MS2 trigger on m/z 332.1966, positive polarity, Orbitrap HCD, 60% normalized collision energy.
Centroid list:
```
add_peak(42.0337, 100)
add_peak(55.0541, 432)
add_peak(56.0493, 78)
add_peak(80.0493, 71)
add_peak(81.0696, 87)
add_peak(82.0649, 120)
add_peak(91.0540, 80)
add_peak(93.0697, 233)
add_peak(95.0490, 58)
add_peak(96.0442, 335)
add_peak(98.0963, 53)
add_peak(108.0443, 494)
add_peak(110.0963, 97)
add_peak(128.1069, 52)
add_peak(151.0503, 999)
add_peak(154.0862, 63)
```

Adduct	[M+H]+
Neutral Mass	331.1896
Formula	C18H25N3O3
Smiles	O=C(NCc1ccc(OCC2CC2)nc1)N1CCC2(CCO2)CC1
